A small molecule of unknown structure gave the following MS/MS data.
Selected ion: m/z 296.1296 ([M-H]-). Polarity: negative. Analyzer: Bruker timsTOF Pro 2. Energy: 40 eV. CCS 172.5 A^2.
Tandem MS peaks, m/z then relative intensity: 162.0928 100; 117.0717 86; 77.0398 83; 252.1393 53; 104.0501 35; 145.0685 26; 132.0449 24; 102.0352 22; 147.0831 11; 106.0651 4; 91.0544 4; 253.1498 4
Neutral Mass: 297.1365
Precursor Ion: C18H18NO3-
Fragments: 162.0928 C10H12NO-, 117.0717 C9H9-, 77.0398 C6H5-
Formula: C18H19NO3
Rdbe: 10
Smiles: Cc1cccc(CCC(=O)NCc2cccc(C(=O)O)c2)c1
